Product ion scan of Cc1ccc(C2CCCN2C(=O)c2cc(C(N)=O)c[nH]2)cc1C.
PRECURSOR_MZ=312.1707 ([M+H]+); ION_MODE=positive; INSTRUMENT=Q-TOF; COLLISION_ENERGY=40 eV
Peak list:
MINOR [≤ 5 %]: 70.066 [C4H8N+], 94.029 [C5H4NO+], 120.008 [C6H2NO2+], 157.101 [C12H13+]
INTERMEDIATE [5–30 %]: 105.070 [C8H9+], 117.070 [C9H9+], 119.086 [C9H11+], 129.071 [C10H9+], 131.086 [C10H11+], 144.094 [C11H12+]
DOMINANT [> 30 %]: 137.035 [C6H5N2O2+], 159.117 [C12H15+]
Ion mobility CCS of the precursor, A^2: 178.5
